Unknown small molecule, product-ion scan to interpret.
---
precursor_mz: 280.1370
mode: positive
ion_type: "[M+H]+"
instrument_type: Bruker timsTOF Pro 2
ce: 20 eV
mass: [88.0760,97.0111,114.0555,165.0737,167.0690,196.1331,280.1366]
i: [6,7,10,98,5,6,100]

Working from [M+H]+: M = 280.1370 - 1.0073 = 279.1297 Da.
With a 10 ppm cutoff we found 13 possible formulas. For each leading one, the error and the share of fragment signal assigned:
C15H21NO2S +1.5 ppm, 96%
C12H19F2NO4 +5.4 ppm, 96%
C8H18FN7OS +7.0 ppm, 96%
Product-ion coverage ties C15H21NO2S with C12H19F2NO4; formula assigned as C15H21NO2S (+1.5 ppm, RDBE 6).
Working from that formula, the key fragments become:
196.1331 C11H18NO2+, loss of C4H4S
165.0737 C10H13S+, loss of C5H9NO2
114.0555 C5H8NO2+, loss of C10H14S
97.0111 C5H5S+, loss of C10H17NO2
88.0760 C4H10NO+, loss of C11H12OS
Conclusion: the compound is O=C(N1CCC(O)C1)C1(c2cccs2)CCCCC1, formula C15H21NO2S.
